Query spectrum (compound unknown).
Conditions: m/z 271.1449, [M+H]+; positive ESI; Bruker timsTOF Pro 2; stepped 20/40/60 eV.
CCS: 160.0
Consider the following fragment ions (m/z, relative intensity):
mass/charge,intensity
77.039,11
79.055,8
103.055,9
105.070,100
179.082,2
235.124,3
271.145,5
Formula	C16H18N2O2
Smiles	Cc1ccccc1CNc1ccccc1NC(=O)CO
